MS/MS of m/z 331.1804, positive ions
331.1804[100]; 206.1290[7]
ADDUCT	[M+H]+
NEUTRAL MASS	330.1732
FORMULA	C22H22N2O
PRECURSOR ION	C22H23N2O+
INSTRUMENT	Orbitrap ID-X
COLLISION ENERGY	20% (normalized)
